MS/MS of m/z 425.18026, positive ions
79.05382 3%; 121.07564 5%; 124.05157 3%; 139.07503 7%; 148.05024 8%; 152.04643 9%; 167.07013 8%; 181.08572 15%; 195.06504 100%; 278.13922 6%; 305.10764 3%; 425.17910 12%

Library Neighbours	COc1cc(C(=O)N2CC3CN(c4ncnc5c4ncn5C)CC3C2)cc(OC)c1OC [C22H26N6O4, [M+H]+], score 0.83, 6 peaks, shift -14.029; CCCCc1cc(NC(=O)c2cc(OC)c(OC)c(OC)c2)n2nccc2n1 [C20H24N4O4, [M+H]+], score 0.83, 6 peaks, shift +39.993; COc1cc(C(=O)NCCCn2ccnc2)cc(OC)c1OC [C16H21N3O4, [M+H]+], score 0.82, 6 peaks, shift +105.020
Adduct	[M+H]+
Formula	C22H24N4O5
Fragments	195.06504 C10H11O4+; 167.07013 C9H11O3+; 148.05024 C7H6N3O+; 139.07503 C8H11O2+
Instrument	Orbitrap ID-X
Collision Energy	NCE 20/30/60 merged
